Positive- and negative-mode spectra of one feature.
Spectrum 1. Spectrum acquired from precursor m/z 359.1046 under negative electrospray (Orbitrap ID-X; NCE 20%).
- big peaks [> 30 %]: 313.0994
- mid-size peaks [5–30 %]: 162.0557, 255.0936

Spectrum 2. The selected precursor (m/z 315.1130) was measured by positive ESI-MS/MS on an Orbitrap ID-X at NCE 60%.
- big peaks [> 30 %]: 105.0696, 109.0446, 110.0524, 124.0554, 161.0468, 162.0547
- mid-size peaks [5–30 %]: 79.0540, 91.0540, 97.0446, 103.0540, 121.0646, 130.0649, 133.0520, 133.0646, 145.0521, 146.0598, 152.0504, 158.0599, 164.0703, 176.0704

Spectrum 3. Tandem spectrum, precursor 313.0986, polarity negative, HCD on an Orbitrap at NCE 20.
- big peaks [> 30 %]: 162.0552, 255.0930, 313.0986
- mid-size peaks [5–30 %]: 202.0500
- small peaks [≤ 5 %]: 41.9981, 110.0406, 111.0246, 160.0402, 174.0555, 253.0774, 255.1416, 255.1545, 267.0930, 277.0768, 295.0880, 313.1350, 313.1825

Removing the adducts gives 314.1064 from 359.1046 as [M+HCOO]-, 314.1057 from 315.1130 as [M+H]+, 314.1059 from 313.0986 as [M-H]-.
Provide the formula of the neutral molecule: C17H15FN2O3. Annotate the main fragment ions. from the [M+H]+ precursor, 162.0547 C9H8NO2+, 161.0468 C9H7NO2+, 124.0554 C7H7FN+, 109.0446 C7H6F+, 105.0696 C8H9+. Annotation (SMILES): O=C(COc1cccc2c1CCNC2=O)Nc1ccc(F)cc1.
